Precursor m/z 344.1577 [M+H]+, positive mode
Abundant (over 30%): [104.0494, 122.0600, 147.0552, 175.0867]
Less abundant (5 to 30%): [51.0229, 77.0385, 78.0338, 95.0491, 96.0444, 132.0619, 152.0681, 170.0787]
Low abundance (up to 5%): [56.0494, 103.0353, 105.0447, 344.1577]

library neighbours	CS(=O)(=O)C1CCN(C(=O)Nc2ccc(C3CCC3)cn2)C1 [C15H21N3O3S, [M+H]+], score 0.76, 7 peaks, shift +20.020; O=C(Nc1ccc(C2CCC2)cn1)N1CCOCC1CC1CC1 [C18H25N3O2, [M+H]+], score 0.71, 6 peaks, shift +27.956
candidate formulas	C21H23ClFN (+0.3 ppm), C16H20F3N3O2 (-1.0 ppm), C17H24F2NO2P (-2.5 ppm), C11H23F2N5O3S (+4.2 ppm); 26 CHNOPSFCl formulas within 5 ppm
formula	C16H20F3N3O2
smiles	O=C(Nc1ccc(C2CCC2)cn1)N1CCC(O)(C(F)(F)F)CC1
name	N-(5-cyclobutylpyridin-2-yl)-4-hydroxy-4-(trifluoromethyl)piperidine-1-carboxamide
instrument	Orbitrap ID-X, MSn scans merged into one pseudo-MS2
collision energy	stepped or merged NCE 20/40/45/60
